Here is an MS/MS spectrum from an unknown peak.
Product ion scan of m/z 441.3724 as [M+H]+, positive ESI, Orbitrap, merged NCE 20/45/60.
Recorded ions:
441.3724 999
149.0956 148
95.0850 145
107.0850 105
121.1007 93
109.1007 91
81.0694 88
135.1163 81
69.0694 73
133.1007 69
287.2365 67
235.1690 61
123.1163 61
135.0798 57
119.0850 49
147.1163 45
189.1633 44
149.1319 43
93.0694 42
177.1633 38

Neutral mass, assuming [M+H]+: 441.3724 - 1.0073 = 440.3651 Da.
8 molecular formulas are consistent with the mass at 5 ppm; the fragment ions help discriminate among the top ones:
C30H48O2 -0.7 ppm, 100%
C25H49ClN4 +1.2 ppm, 77%
C23H48N6S -2.3 ppm, 81%
C23H45FN6O +2.8 ppm, 91%
C28H47F3 +4.9 ppm, 76%
The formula C30H48O2 best accounts for the observed fragments, at -0.7 ppm and RDBE 7.
Proposed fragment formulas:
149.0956 C10H13O+, loss of C20H36O
135.1163 C10H15+, loss of C20H34O2
121.1007 C9H13+, loss of C21H36O2
109.1007 C8H13+, loss of C22H36O2
107.0850 C8H11+, loss of C22H38O2
95.0850 C7H11+, loss of C23H38O2
81.0694 C6H9+, loss of C24H40O2
These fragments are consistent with neoilexonol, C30H48O2 (CC1CCC2(C)CCC3(C)C(=CC(=O)C4C5(C)CCC(O)C(C)(C)C5CCC43C)C2C1C).
Biosynthetic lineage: Terpenoids; Triterpenoids; Ursane and Taraxastane triterpenoids
